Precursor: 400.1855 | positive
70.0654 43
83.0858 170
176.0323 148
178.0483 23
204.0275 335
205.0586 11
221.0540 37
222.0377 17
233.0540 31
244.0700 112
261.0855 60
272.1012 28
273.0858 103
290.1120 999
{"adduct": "[M+H]+", "neutral_mass": "399.1770", "formula": "C19H24F3N3O3", "fragments": "290.1120 C12H15F3N3O2+, 204.0275 C8H5F3NO2+, 83.0858 C6H11+", "smiles": "O=C(NC1CCN(C(=O)C2CCCCC2)C1)c1ncccc1OCC(F)(F)F", "instrument": "Bruker timsTOF Pro 2", "collision_energy": "40 eV", "ccs": "188.3"}
